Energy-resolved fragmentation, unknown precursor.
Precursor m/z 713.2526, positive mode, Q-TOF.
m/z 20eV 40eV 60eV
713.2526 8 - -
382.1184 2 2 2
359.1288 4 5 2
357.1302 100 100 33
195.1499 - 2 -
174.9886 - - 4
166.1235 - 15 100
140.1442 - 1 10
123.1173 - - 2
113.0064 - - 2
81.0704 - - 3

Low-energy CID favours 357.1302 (C16H25N2O3S2+), whereas high-energy CID favours 166.1235 (C10H16NO+).
Determine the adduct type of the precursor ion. [2M+H]+
Peak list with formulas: 357.1302 C16H25N2O3S2+; 166.1235 C10H16NO+
Determine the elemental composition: C16H24N2O3S2
Proposed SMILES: CS(=O)(=O)c1ccc(CNC(=O)N2CCC(C3CCCC3)C2)s1
